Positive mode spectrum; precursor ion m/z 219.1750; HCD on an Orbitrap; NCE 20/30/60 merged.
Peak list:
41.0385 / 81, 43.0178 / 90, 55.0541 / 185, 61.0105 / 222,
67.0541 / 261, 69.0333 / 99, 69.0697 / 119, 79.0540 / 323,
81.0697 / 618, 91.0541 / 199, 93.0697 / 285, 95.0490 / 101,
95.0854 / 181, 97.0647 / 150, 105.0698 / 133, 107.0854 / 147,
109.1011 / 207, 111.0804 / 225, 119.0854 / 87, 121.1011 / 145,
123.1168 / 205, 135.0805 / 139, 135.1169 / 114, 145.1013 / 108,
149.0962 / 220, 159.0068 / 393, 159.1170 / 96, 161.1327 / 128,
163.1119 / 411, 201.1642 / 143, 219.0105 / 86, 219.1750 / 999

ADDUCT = [M+H]+
FORMULA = C15H22O
RDBE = 5
NP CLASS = Terpenoids > Sesquiterpenoids > Eremophilane sesquiterpenoids
GROUPS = ketone
NAME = Nootkatone
SMILES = C=C(C)C1CCC2=CC(=O)CC(C)C2(C)C1
REPORTED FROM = Cyperus rotundus, Citrus maxima and 8 more
